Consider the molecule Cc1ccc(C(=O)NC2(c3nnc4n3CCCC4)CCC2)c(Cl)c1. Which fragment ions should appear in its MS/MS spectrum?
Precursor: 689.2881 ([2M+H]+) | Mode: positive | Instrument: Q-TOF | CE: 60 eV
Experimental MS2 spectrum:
large (>30%) | 176.1190, 345.1482
medium (5-30%) | 124.0888, 153.0117
small (<5%) | 98.9893
CCS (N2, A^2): 251.5
